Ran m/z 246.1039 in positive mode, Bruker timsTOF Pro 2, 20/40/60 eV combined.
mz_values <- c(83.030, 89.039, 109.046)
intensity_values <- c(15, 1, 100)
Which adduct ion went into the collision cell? [M+H]+
Formulas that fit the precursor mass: C13H12FN3O (+0.7 ppm), C10H13F2N3O2 (-3.9 ppm), C7H14F3N3O3 (-8.6 ppm); 13 CHNOPSFCl formulas within 10 ppm
Which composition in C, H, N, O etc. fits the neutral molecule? C13H12FN3O
Annotated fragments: 109.046 C7H6F+
Contained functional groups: amide, benzene ring, aryl fluoride
Please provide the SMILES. O=C(c1cnccn1)N(C)Cc1ccccc1F
Can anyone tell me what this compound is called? N-[(2-fluorophenyl)methyl]-N-methylpyrazine-2-carboxamide
